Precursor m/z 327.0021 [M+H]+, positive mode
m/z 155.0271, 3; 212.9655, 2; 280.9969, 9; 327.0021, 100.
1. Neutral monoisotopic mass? 325.9950
2. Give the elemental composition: C13H11ClN2O2S2
3. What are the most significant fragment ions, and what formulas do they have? 280.9969 C12H10ClN2S2+
4. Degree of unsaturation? 9
5. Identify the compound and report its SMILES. c1cc(Sc2nc(SC)ncc2CC(=O)O)ccc1Cl
6. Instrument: Orbitrap ID-X
7. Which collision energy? 20% (normalized)
